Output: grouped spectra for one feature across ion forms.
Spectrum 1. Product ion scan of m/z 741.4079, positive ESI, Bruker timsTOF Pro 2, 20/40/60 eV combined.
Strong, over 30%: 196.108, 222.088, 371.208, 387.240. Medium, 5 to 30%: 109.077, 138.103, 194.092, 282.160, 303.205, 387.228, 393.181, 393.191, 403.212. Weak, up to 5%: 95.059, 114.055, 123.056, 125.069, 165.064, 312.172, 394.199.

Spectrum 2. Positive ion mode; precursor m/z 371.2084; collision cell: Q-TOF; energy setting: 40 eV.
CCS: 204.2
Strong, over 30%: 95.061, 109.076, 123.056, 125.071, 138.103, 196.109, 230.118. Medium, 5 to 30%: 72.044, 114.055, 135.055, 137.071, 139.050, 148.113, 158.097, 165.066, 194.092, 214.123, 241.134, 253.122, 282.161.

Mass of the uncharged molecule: 370.2003 from 741.4079 as [2M+H]+; 370.2011 from 371.2084 as [M+H]+.
{"formula": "C20H26N4O3", "fragments": "from the [2M+H]+ precursor, 371.208 C20H27N4O3+; 282.160 C17H20N3O+; 222.088 C10H12N3O3+; 196.108 C9H14N3O2+; 194.092 C9H12N3O2+", "smiles": "CCc1ccc(CC)c(NC(=O)C2OCC(=O)N(C)C2c2cnn(C)c2)c1"}
